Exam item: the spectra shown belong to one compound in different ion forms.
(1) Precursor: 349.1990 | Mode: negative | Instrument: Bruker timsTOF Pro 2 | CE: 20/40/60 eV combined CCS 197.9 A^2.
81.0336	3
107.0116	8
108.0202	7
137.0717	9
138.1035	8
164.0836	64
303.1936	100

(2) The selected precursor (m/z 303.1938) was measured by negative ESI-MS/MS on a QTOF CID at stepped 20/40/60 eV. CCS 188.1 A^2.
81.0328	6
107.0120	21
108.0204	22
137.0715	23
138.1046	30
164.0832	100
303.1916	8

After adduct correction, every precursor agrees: 304.2008 from 349.1990 as [M+HCOO]-, 304.2011 from 303.1938 as [M-H]-.
Q: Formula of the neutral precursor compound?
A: C15H24N6O
Q: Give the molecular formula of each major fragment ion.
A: from the [M-H]- precursor, 164.0832 C8H10N3O-, 138.1046 C7H12N3-, 137.0715 C7H9N2O-, 108.0204 C4H2N3O-, 107.0120 C4HN3O-
Q: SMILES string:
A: C(C(C)C)n1cc(NC(=O)Nc2cnn(CC(C)C)c2)cn1
Q: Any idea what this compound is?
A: 1,3-bis[1-(2-methylpropyl)-1H-pyrazol-4-yl]urea
